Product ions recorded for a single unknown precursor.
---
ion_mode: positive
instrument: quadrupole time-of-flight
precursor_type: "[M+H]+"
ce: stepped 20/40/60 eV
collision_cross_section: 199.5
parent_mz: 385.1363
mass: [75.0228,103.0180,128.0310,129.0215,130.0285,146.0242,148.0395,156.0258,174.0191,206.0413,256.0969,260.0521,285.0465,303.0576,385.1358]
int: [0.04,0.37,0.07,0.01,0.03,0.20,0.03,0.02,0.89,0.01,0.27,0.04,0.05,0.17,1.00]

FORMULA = C21H18F2N2O3
SMILES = C1CCCCC1N1C(=O)c2ccc(C(=O)Nc3ccc(F)cc3F)cc2C1=O
